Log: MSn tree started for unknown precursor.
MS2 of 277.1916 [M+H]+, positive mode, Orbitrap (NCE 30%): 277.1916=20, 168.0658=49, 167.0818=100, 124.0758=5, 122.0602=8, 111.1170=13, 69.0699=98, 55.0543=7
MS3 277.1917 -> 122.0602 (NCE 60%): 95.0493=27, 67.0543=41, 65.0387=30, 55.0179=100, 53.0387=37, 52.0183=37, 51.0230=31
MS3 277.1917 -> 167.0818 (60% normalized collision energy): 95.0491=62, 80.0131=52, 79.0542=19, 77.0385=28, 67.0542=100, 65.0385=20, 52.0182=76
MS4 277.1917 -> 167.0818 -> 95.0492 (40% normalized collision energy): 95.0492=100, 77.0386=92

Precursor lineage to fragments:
C16H25N2O2+ -(C9H17NO)-> C7H8NO+
C16H25N2O2+ -(C8H14)-> C8H11N2O2+ -(C2H4N2O)-> C6H7O+
What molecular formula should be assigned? C16H24N2O2. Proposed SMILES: CC1CCCCC1CNC(=O)c1noc2c1CCCC2.
